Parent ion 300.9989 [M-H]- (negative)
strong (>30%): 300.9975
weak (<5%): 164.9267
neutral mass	302.0063
formula	C14H6O8
instrument	Orbitrap ID-X
collision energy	NCE 20
